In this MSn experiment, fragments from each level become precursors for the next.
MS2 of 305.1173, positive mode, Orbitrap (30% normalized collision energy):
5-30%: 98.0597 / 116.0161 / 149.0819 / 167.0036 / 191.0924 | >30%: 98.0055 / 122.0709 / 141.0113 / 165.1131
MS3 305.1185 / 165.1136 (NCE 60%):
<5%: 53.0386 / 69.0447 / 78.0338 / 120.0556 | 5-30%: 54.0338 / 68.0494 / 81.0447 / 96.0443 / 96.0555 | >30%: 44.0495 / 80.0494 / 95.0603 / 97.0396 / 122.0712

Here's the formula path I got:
C13H17N6OS+, minus C5H4N2OS gives C8H13N4+
Name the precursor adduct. [M+H]+. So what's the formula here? C13H16N6OS. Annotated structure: O=C(NCc1nccs1)N1CCN(c2ncccn2)CC1.
